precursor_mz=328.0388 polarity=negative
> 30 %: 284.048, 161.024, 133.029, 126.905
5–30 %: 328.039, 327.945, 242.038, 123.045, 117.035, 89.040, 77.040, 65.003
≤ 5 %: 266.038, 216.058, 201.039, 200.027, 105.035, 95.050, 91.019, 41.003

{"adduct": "[M-H]-", "candidate_formulas": "C10H12ClN7O2S (-0.3 ppm), C13H13FNO6P (-1.1 ppm), C17H12ClNO4 (+1.8 ppm), C13H13F2N3OS2 (-2.2 ppm), C15H14ClF2NOS (+2.5 ppm); 42 CHNOPSFCl formulas within 5 ppm", "formula": "C17H12ClNO4", "fragments": "284.048 C16H11ClNO2-, 161.024 C9H5O3-, 133.029 C8H5O2-, 89.040 C7H5-, 77.040 C6H5-", "smiles": "Cc1ccc(Cl)cc1NC(=O)c1cc2ccc(O)cc2oc1=O", "name": "N-(5-chloro-2-methylphenyl)-7-hydroxy-2-oxo-2H-chromene-3-carboxamide", "instrument": "Orbitrap ID-X, MSn scans merged into one pseudo-MS2", "collision_energy": "stepped or merged NCE 20/40/45/60"}
